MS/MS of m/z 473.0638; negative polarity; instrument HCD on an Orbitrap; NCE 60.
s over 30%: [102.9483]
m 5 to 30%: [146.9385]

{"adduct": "[M+Cl]-", "formula": "C24H17ClF2N2O2"}
